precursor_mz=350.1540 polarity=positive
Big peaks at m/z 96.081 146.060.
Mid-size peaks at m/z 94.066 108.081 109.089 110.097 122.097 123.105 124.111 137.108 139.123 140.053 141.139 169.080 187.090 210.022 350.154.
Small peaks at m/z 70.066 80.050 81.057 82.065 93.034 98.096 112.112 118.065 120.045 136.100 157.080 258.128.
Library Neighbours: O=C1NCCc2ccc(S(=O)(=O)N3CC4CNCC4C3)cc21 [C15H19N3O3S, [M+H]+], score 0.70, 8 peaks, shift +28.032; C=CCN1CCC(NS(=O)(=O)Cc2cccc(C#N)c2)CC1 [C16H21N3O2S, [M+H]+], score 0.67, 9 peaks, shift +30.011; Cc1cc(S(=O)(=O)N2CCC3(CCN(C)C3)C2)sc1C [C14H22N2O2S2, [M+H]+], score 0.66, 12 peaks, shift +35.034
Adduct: [M+H]+
Candidate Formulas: C17H23N3O3S (+2.0 ppm), C17H23F4NS (-5.8 ppm), C14H25Cl2N5O (+8.9 ppm), C13H25ClN5O2P (+9.4 ppm); 61 CHNOPSFCl formulas within 10 ppm
Formula: C17H23N3O3S
Smiles: CN1CCC2CCN(S(=O)(=O)CCc3noc4ccccc34)C2C1
Instrument: Bruker timsTOF Pro 2
Collision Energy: 40 eV
Ccs: 173.4
